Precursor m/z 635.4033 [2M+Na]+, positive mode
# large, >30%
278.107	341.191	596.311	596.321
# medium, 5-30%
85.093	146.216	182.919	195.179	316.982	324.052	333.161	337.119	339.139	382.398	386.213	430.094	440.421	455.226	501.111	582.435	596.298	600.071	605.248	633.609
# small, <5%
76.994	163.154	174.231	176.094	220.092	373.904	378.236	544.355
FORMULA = C16H26N4O2
PRECURSOR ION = C32H52N8NaO4+
SMILES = CCC(C)C(OC)C(=O)NC1CCCN(c2cccnn2)C1
INSTRUMENT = Bruker timsTOF Pro 2
COLLISION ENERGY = 20/40/60 eV combined
CCS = 239.6
